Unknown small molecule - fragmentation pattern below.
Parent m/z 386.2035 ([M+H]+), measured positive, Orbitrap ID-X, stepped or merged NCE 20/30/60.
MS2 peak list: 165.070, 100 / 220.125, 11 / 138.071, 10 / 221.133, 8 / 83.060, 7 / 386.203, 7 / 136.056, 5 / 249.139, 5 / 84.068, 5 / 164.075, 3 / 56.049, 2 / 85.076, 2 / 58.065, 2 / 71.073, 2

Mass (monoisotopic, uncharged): 385.1954. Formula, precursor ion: C25H25FN3+. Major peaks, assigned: 220.125 C12H15FN3+, 165.070 C13H9+, 138.071 C8H9FN+. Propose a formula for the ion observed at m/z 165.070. C13H9+. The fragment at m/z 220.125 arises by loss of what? C13H10. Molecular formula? C25H24FN3. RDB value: 15. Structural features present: tertiary amine, benzene ring, piperazine, aryl fluoride. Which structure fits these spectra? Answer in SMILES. CC(=NN1CCN(C2c3ccccc3-c3ccccc32)CC1)c1ccc(F)cc1.
